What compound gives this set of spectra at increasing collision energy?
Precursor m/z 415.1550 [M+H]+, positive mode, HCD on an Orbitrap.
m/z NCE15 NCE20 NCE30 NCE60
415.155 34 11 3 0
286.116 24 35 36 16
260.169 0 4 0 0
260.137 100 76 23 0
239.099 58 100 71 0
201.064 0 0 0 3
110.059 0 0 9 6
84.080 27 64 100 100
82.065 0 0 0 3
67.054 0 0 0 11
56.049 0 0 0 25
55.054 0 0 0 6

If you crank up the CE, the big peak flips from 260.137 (C12H17F3N3+) to 84.080 (C5H10N+).
1. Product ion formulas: 286.116 C13H15F3N3O+, 260.137 C12H17F3N3+, 239.099 C12H13F2N2O+, 84.080 C5H10N+, 67.054 C5H7+, 56.049 C3H6N+
2. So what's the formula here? C19H19F5N4O
3. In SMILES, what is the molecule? FC(F)(F)c1cccnc1N(C)C1CCCN(C(=O)Nc2c(F)cccc2F)C1
